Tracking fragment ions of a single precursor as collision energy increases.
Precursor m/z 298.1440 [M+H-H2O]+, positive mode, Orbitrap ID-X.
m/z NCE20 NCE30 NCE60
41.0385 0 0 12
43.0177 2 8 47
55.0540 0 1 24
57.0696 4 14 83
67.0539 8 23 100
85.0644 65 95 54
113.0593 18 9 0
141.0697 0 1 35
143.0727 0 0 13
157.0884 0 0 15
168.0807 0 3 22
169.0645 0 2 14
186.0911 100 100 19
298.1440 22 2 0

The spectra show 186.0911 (C12H12NO+) as the strongest signal at low energy, with 67.0539 (C5H7+) taking its place at high energy.
FRAGMENTS	186.0911 C12H12NO+; 169.0645 C12H9O+; 168.0807 C12H10N+; 157.0884 C11H11N+; 143.0727 C10H9N+; 141.0697 C11H9+; 113.0593 C6H9O2+; 85.0644 C5H9O+
FORMULA	C18H21NO4
SMILES	c1(C(O)CNC(=O)C2CCOCC2)ccc(-c2ccco2)cc1
